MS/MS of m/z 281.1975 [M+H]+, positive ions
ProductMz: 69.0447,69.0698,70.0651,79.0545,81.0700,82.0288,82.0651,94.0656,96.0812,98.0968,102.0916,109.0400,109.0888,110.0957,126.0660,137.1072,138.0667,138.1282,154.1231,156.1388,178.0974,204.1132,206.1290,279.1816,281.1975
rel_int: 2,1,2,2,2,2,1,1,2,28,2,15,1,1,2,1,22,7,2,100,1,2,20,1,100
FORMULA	C14H24N4O2
SMILES	COc1ccnc(NCC2CCN(CC(C)O)CC2)n1
NAME	1-(4-{[(4-methoxypyrimidin-2-yl)amino]methyl}piperidin-1-yl)propan-2-ol
INSTRUMENT	Bruker timsTOF Pro 2
COLLISION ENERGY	20/40/60 eV combined
CCS	163.9
